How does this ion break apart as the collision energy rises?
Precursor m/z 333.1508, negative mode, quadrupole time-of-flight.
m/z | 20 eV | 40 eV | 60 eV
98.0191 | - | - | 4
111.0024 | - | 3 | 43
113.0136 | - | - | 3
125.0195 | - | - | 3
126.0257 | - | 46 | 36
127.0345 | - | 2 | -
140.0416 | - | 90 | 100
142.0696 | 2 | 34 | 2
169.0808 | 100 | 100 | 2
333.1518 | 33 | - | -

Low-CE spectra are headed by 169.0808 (C8H13N2S-); high-CE spectra are headed by 140.0416 (C6H8N2S-).
ADDUCT	[M-H]-
FORMULA	C15H22N6OS
SMILES	CCCc1nc(NC(=O)NCc2nnc3n2CCC3)sc1CC
